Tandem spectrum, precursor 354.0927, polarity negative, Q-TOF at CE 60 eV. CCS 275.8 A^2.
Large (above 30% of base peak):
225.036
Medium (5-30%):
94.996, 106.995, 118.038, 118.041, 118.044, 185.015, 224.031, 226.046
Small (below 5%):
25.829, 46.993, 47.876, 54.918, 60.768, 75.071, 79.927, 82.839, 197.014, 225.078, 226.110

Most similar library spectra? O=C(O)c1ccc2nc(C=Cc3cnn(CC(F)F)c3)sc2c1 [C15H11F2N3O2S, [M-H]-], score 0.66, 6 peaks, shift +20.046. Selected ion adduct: [M-H]-. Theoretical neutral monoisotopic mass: 355.0991. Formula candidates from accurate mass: C18H17N3O3S (+2.6 ppm), C8H18ClF4N7S (+8.6 ppm), C13H22ClNO8 (-9.6 ppm); 94 CHNOPSFCl formulas within 10 ppm. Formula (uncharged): C18H17N3O3S. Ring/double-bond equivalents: 12. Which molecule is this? 2-{2-[1-(oxan-4-yl)-1H-pyrazol-5-yl]ethenyl}-1,3-benzothiazole-6-carboxylic acid. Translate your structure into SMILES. O1CCC(n2nccc2C=Cc2nc3ccc(C(=O)O)cc3s2)CC1.
